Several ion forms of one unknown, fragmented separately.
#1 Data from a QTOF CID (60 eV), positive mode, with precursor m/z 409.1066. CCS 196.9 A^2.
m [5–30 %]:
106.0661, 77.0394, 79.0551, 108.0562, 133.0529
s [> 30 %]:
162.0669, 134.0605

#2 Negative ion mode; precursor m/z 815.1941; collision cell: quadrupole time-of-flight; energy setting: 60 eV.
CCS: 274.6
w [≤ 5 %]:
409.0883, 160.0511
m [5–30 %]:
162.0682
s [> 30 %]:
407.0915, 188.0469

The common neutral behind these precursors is 408.0993 from 409.1066 as [M+H]+, 408.1007 from 815.1941 as [2M-H]-.
- Candidate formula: C21H17ClN4O3
- Exercise: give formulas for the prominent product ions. from the [2M-H]- precursor, 407.0915 C21H16ClN4O3-; 188.0469 C9H6N3O2-; 162.0682 C8H8N3O-
- Putative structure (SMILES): Cc1[nH]c2ccnn2c(=O)c1CC(=O)Nc1ccc(Oc2ccccc2Cl)cc1
- Name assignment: N-[4-(2-chlorophenoxy)phenyl]-2-{5-methyl-7-oxo-4H,7H-pyrazolo[1,5-a]pyrimidin-6-yl}acetamide
